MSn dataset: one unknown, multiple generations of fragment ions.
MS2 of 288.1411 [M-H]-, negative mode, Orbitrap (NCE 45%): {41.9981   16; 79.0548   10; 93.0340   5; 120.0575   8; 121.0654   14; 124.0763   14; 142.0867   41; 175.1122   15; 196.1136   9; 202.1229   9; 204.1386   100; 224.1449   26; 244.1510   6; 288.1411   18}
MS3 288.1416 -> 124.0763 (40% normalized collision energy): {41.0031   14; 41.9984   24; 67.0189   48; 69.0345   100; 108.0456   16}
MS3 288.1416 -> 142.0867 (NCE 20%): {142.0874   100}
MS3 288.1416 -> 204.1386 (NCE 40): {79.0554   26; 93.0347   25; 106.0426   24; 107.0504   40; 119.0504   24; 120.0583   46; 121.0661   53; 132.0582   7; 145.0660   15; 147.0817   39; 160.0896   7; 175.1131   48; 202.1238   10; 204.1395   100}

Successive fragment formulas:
C14H20F2NO3- -(C7H10F2O2)-> C7H10NO-
C14H20F2NO3- -(C7H8F2O)-> C7H12NO2-
C14H20F2NO3- -(CH2F2O2)-> C13H18NO-
1. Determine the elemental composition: C14H21F2NO3
2. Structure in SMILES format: O=C(O)CC1CCN(C(=O)C2CCC(F)(F)CC2)CC1
3. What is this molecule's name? 2-[1-(4,4-difluorocyclohexanecarbonyl)piperidin-4-yl]acetic acid
